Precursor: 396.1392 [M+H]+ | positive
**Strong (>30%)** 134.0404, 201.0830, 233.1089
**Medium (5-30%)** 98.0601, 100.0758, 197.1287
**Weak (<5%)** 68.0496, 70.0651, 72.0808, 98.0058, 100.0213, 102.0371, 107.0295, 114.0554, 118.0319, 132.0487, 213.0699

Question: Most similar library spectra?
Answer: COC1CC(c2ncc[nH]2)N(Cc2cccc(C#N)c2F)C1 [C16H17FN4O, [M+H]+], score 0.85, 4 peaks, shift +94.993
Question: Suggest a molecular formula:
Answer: C18H22FN3O4S
Question: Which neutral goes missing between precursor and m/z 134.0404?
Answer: C10H18N2O4S
Question: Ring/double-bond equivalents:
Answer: 9
Question: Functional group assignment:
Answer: amide; methoxy; nitrile; sulfonamide; benzene ring; pyrrolidine; aryl fluoride
Question: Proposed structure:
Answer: c1cc(C#N)cc(CS(=O)(=O)N2CC(OC)CC2C(=O)N2CCCC2)c1F
Question: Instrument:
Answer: Bruker timsTOF Pro 2
Question: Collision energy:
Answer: 40 eV
Question: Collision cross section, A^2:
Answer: 179.6
